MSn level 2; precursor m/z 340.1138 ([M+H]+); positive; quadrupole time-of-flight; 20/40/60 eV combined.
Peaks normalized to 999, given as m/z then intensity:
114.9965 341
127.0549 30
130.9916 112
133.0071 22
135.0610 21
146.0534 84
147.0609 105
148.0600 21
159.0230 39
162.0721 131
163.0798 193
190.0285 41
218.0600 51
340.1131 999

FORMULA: C15H18FN3O3S
SMILES: CCn1nccc1S(=O)(=O)N1CC(O)CC1c1cccc(F)c1
